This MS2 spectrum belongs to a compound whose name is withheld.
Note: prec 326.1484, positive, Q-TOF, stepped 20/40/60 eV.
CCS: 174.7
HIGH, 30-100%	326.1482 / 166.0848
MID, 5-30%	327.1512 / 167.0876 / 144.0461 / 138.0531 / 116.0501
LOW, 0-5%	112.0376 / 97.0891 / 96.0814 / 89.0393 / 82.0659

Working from [M+H]+: M = 326.1484 - 1.0073 = 325.1411 Da.
Of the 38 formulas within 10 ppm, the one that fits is C16H18F3N3O (+2.9 ppm, RDBE 8).
Going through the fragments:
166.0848 C7H11F3N+, loss of C9H8N2O
144.0461 C9H6NO+, loss of C7H13F3N2
138.0531 C5H7F3N+, loss of C11H12N2O
Substructure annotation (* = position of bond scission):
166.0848 *C1CCC(C(F)(F)F)N(C)C1
144.0461 *C(=O)c1cccc(CC#N)c1
Annotated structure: 3-(cyanomethyl)-N-[1-methyl-6-(trifluoromethyl)piperidin-3-yl]benzamide (C16H18F3N3O), CN1CC(NC(=O)c2cccc(CC#N)c2)CCC1C(F)(F)F
